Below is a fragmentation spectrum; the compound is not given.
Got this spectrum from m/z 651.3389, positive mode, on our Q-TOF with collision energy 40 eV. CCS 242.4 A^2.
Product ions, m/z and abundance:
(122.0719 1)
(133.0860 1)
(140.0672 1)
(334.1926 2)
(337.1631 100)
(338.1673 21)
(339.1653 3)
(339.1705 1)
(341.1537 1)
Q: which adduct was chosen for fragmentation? [2M+Na]+
What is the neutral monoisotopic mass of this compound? 314.1743
Composition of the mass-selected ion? C34H44N8NaO4+
What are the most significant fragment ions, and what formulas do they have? 337.1631 C17H22N4NaO2+
Looking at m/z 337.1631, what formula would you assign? C17H22N4NaO2+
Provide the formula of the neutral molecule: C17H22N4O2
RDB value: 9
Which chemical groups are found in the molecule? amide; benzene ring; pyrazole
SMILES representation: c1cc(C(=O)NC)ccc1CNC(=O)c1cc(C(C)C)n(C)n1
Molecule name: 1-methyl-N-{[4-(methylcarbamoyl)phenyl]methyl}-5-(propan-2-yl)-1H-pyrazole-3-carboxamide
